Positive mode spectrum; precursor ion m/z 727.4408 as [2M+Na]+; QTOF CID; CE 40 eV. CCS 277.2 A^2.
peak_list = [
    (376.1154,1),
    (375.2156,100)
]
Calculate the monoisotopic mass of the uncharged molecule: 352.2263
State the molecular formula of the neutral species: C21H28N4O
